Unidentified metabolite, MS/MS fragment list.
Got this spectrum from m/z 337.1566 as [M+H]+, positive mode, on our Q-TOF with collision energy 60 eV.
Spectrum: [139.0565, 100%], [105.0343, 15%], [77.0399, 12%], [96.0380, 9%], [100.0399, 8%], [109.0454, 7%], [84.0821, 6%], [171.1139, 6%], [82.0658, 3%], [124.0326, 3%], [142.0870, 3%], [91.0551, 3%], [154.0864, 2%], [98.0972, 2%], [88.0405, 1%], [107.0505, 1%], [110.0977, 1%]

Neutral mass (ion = [M+H]+): 337.1566 - 1.0073 = 336.1493 Da.
Accurate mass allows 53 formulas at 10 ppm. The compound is C17H21FN2O4 (+2.3 ppm, 8 rings plus double bonds).
What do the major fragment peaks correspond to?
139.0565 C8H8FO+, loss of C9H14N2O3
109.0454 C7H6F+, loss of C10H16N2O4; fluorobenzyl
100.0399 C4H6NO2+, loss of C13H16FNO2
96.0380 C6H5F+, loss of C11H17N2O4
84.0821 C5H10N+, loss of C12H12FNO4
Each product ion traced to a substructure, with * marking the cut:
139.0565 *Cc1ccc(OC)c(F)c1
109.0454 *Cc1ccc(*)c(F)c1
100.0399 *CN1CCOC1=O
96.0380 *c1ccc(*)c(F)c1
Best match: 3-({1-[2-(3-fluoro-4-methoxyphenyl)acetyl]pyrrolidin-3-yl}methyl)-1,3-oxazolidin-2-one (C17H21FN2O4), SMILES C(C(=O)N1CCC(CN2CCOC2=O)C1)c1ccc(OC)c(F)c1
